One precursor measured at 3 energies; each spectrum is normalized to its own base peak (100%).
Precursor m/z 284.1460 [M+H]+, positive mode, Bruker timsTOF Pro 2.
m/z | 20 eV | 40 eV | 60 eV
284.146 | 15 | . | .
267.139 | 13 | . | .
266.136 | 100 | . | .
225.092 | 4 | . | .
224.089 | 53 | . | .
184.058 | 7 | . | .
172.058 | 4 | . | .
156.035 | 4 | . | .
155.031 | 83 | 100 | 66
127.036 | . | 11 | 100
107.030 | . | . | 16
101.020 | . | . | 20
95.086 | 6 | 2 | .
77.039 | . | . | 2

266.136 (C15H18F2NO+) dominates at low energy and 127.036 (C7H5F2+) at high energy.
Assigned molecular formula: C15H19F2NO2. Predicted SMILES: Cc1cc(F)c(C(=O)N2CCCC2CC(C)O)cc1F.
